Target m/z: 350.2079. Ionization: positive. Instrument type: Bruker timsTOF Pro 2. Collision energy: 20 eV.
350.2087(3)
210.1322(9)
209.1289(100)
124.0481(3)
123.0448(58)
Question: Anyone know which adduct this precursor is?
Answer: [M+H]+
Question: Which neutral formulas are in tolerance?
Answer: C18H27N3O4 (+1.3 ppm), C13H28ClN7O2 (+3.8 ppm), C18H30ClF2NO (+6.4 ppm); 28 CHNOPSFCl formulas within 10 ppm
Question: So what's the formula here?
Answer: C18H27N3O4
Question: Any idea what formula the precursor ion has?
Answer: C18H28N3O4+
Question: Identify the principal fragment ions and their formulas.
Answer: 209.1289 C11H17N2O2+, 123.0448 C7H7O2+
Question: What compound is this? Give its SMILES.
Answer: Cc1cc(C(=O)N2CCN(C(=O)NC3CCC(O)CC3)CC2)c(C)o1
